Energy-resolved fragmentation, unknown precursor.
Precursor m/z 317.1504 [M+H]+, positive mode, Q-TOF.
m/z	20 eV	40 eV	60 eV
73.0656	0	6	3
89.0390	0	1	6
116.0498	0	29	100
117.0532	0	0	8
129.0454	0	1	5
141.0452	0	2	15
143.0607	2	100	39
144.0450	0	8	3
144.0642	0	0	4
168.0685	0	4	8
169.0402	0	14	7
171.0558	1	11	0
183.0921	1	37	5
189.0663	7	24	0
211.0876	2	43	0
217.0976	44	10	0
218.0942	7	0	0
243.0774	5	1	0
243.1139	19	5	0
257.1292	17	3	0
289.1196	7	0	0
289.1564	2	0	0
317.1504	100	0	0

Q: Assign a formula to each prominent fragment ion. 257.1292 C15H17N2O2+; 243.1139 C14H15N2O2+; 217.0976 C12H13N2O2+; 211.0876 C13H11N2O+; 189.0663 C10H9N2O2+; 183.0921 C12H11N2+; 171.0558 C10H7N2O+; 169.0402 C10H5N2O+. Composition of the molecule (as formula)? C17H20N2O4. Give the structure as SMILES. CCOC(=O)c1cc(NC(=O)C(CC)OC)c2ccccc2n1. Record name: ethyl 4-(2-methoxybutanamido)quinoline-2-carboxylate.
